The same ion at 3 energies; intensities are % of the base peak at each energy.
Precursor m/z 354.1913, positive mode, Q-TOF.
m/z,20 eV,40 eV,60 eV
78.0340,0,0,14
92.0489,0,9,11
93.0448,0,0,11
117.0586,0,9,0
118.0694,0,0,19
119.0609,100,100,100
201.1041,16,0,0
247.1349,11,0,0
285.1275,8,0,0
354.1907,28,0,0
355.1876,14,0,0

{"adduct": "[M+Na]+", "fragments": "201.1041 C12H13N2O+; 119.0609 C7H7N2+; 93.0448 C5H5N2+; 92.0489 C6H6N+; 78.0340 C5H4N+", "formula": "C17H25N5O2", "smiles": "COc1cccc(CNCC2OCCN(C)C2c2ccnn2C)n1"}
